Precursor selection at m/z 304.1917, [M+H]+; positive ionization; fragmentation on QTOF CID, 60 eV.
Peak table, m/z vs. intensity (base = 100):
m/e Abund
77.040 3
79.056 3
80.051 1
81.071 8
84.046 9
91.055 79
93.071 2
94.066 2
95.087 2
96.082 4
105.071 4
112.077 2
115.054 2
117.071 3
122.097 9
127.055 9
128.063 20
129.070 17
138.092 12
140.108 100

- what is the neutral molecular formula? C18H25NO3
- Structural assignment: O=C(O)CCC1CCCCN1C(=O)CCCc1ccccc1
- Can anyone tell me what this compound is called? 3-[1-(4-phenylbutanoyl)piperidin-2-yl]propanoic acid
